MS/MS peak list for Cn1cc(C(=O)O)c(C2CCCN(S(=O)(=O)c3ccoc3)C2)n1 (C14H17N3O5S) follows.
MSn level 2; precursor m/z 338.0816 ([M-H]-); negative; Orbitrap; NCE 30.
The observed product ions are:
| m/z | rel. int. | ion |
|---|---|---|
| 63.962 | 89 | O2S- |
| 64.970 | 282 | HO2S- |
| 130.980 | 153 | C4H3O3S- |
| 145.991 | 168 | C4H4NO3S- |
| 162.102 | 253 | C9H12N3- |
| 226.064 | 60 | C9H12N3O2S- |
| 294.090 | 999 | C13H16N3O3S- |
| 338.080 | 49 | C14H16N3O5S- |
